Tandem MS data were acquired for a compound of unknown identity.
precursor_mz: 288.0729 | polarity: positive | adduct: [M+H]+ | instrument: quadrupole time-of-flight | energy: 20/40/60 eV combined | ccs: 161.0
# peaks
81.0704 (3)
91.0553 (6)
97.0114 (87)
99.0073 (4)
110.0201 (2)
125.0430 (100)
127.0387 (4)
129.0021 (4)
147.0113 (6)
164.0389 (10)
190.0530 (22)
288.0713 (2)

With [M+H]+ as the ion type, we get M = 288.0729 - 1.0073 = 287.0656.
Of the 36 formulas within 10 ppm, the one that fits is C12H17NO3S2 (+2.2 ppm, RDBE 5).
Interpretation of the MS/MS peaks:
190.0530 C7H12NO3S+, loss of C5H6S
164.0389 C5H10NO3S+, loss of C7H8S
147.0113 C5H7O3S+, loss of C7H11NS
125.0430 C7H9S+, loss of C5H9NO3S
97.0114 C5H5S+, loss of C7H13NO3S
Fragmentation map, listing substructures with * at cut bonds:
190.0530 *C(C)NC(=O)C1CCS(=O)(=O)C1
164.0389 *NC(=O)C1CCS(=O)(=O)C1
147.0113 *C(=O)C1CCS(=O)(=O)C1
125.0430 *C(C)Cc1cccs1
The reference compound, CC(Cc1cccs1)NC(=O)C1CCS(=O)(=O)C1, has the formula C12H17NO3S2.
